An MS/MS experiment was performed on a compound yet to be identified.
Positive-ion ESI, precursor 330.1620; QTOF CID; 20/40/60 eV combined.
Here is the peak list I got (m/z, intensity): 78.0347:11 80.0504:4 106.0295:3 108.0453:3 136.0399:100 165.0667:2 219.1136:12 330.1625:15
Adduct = [M+H]+
Formula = C18H20FN3O2
Rdbe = 10
Groups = amide; methoxy; aniline nitrogen; benzene ring; pyridine; piperidine; aryl fluoride
Smiles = COc1ncccc1C(=O)N1CCC(Nc2ccc(F)cc2)CC1
Name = N-(4-fluorophenyl)-1-(2-methoxypyridine-3-carbonyl)piperidin-4-amine
